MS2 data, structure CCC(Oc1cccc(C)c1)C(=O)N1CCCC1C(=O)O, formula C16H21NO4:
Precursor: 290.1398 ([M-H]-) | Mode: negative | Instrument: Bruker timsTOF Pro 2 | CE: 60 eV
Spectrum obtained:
up to 5% at m/z 114.055.
5 to 30% at m/z 92.026	106.042.
over 30% at m/z 107.050.
Ion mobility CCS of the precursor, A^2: 247.1
